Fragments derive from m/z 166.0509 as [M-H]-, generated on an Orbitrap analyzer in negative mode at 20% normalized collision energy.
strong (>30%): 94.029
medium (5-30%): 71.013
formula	C8H9NO3
smiles	CC(Oc1cccnc1)C(=O)O
